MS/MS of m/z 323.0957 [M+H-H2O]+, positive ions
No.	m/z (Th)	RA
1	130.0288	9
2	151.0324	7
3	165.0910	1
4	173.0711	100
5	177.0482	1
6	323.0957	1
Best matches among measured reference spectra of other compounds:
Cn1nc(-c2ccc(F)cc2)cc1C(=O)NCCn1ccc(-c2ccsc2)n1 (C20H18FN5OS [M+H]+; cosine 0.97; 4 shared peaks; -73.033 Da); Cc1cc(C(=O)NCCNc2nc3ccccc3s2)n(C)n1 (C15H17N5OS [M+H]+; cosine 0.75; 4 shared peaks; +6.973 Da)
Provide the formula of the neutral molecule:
C19H17ClN2O2
Major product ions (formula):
130.0288 C8H4NO+
Determine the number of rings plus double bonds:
12
Which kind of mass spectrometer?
Orbitrap ID-X
CE:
30% (normalized)
